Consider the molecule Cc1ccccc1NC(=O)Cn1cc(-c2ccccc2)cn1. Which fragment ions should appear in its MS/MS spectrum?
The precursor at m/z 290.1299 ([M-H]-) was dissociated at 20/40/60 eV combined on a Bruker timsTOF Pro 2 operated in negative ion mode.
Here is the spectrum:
290.1303 100.0,
155.0617 91.3,
157.0772 31.6,
143.0617 30.5,
154.0522 4.5,
183.0568 3.3,
132.0441 3.3,
156.0717 2.6
Ion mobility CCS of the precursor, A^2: 177.4
